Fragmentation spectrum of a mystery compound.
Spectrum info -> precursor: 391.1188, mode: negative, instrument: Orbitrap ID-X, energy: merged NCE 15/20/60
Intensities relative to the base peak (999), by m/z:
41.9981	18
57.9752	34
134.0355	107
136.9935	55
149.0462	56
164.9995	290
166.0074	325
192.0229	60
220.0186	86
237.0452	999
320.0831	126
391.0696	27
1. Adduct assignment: [M-H]-
2. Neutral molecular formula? C16H20N6O4S
3. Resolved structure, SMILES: CC(Sc1nnc(-c2ccco2)n1CCC(N)=O)C(=O)NC(=O)NC1CC1
